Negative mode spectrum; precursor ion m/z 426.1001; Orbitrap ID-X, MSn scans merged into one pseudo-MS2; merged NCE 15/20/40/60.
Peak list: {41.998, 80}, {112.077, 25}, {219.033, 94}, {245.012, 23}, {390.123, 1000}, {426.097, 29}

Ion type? [M+Cl]-
What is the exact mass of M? 391.1299
What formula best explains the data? C19H22ClN3O4
Losses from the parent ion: ClH (hydrogen chloride) to 390.123
Number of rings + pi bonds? 10
Functional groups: alcohol, methoxy, urea, benzene ring, pyridine, piperidine, aryl chloride
Which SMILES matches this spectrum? COCC1(O)CCN(C(=O)Nc2ccnc(Oc3ccccc3Cl)c2)CC1
